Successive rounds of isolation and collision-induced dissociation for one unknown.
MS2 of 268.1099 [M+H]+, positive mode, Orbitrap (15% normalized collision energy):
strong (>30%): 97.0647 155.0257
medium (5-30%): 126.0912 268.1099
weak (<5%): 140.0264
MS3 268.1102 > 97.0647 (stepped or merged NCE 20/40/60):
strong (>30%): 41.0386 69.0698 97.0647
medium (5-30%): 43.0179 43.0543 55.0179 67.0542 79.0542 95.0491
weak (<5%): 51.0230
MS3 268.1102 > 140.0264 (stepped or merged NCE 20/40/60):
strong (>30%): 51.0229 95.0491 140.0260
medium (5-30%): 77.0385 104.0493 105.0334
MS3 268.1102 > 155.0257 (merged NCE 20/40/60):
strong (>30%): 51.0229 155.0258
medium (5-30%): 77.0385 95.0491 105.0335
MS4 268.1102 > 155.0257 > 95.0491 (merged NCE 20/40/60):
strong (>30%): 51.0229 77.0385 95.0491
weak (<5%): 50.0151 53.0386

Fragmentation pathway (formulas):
C14H19ClNO2+ -(C8H10ClNO)-> C6H9O+
C14H19ClNO2+ -(C7H12O2)-> C7H7ClN+
C14H19ClNO2+ -(C6H11NO)-> C8H8ClO+ -(C2HCl)-> C6H7O+
Formula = C14H18ClNO2
Smiles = COc1ccc(CNC(=O)C2CC2(C)C)cc1Cl
